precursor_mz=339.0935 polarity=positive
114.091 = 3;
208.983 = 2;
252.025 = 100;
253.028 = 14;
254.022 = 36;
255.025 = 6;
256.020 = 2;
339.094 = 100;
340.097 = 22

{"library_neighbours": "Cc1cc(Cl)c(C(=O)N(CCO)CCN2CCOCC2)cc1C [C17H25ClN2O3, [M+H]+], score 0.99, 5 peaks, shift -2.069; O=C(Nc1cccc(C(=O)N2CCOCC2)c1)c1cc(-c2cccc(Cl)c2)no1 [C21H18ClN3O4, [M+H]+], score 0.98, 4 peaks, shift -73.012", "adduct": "[M+H]+", "candidate_formulas": "C19H12F2N2O2 (-1.4 ppm), C16H19ClN2O2S (+1.9 ppm), C15H21Cl2FO3 (+3.1 ppm), C10H15FN4O8 (-3.5 ppm), C13H15ClN6O3 (-9.4 ppm); 102 CHNOPSFCl formulas within 10 ppm", "formula": "C16H19ClN2O2S", "fragments": "252.025 C12H11ClNOS+", "smiles": "c1cc(C)cc2sc(C(=O)NCCN3CCOCC3)c(Cl)c12", "instrument": "Bruker timsTOF Pro 2", "collision_energy": "20 eV", "ccs": "179.8"}
